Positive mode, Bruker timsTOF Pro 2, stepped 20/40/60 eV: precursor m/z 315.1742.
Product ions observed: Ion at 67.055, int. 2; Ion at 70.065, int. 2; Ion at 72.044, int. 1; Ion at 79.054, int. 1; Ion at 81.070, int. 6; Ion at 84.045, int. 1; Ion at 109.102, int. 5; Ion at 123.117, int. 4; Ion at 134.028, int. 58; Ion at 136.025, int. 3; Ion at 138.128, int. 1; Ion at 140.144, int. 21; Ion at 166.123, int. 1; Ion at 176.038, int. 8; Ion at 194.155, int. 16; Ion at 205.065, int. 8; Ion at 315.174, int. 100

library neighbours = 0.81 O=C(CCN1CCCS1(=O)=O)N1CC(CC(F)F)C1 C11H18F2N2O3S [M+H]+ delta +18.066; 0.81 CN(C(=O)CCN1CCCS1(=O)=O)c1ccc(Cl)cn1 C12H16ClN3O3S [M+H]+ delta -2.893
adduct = [M+H]+
neutral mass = 314.1664
candidate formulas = C15H26N2O3S (+1.6 ppm), C13H28FO5P (+3.5 ppm), C8H23FN8O2S (+6.5 ppm); 33 CHNOPSFCl formulas within 10 ppm
formula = C15H26N2O3S
fragments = 194.155 C12H20NO+; 140.144 C9H18N+; 134.028 C4H8NO2S+
diagnostic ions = 70.065 = pyrrolinium (proline/pyrrolidine immonium)
smiles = C1(C)(C)CN(C(=O)CCN2CCCS2(=O)=O)C2CCCC21
